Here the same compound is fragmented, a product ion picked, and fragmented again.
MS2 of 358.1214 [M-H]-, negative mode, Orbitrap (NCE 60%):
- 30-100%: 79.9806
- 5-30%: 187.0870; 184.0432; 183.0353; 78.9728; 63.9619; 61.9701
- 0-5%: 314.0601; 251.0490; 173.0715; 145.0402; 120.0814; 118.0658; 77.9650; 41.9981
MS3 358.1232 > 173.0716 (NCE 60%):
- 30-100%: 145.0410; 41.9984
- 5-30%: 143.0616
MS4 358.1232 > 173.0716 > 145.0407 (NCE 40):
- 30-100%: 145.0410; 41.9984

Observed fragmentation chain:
C18H20N3O3S- -(C8H11NO2S)-> C10H9N2O- -(C2H4)-> C8H5N2O-
Question: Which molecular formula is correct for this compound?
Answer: C18H21N3O3S
Question: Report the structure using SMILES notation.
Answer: C1CC(c2ccncc2)N(C(=O)c2cc(S(N)(=O)=O)cc(C)c2C)C1
